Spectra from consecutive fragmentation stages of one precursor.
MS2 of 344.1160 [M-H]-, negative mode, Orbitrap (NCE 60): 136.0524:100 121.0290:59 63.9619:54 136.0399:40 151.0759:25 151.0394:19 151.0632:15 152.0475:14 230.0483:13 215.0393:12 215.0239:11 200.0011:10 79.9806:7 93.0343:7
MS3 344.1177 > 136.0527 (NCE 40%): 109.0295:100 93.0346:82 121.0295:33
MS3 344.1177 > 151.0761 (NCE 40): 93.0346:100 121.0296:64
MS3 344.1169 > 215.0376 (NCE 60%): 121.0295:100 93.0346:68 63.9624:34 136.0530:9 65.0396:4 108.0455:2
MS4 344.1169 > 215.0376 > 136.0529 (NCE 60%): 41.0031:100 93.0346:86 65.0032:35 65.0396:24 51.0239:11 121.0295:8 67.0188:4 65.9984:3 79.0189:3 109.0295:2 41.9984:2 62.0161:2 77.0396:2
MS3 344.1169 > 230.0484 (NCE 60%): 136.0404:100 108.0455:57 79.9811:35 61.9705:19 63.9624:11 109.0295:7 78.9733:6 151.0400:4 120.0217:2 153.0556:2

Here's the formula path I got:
C15H22NO6S- -(C7H14NO4S)-> C8H8O2-
C15H22NO6S- -(C6H11NO4S)-> C9H11O2-
C15H22NO6S- -(C6H11NO2)-> C9H11O4S- -(CH3O2S)-> C8H8O2-
C15H22NO6S- -(C6H10O2)-> C9H12NO4S-
{"formula": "C15H23NO6S", "smiles": "COc1cc(C)c(S(=O)(=O)NC(C(=O)O)C(C)(C)C)cc1OC"}
